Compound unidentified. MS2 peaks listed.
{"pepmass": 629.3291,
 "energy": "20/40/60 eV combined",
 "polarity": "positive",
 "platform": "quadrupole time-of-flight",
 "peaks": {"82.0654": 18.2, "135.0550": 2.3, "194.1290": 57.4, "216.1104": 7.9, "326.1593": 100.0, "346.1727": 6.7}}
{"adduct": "[2M+Na]+", "neutral_mass": "303.1695", "precursor_ion": "C30H42N10NaO4+", "fragments": "326.1593 C15H21N5NaO2+, 216.1104 C10H15N3NaO+, 194.1290 C10H16N3O+, 82.0654 C5H8N+", "formula": "C15H21N5O2", "rdbe": "8", "groups": "tertiary amine; pyrrolidine", "smiles": "CC(C)c1nnc(CN2CCCC2c2noc(C3CC3)n2)o1", "name": "5-cyclopropyl-3-(1-{[5-(propan-2-yl)-1,3,4-oxadiazol-2-yl]methyl}pyrrolidin-2-yl)-1,2,4-oxadiazole"}
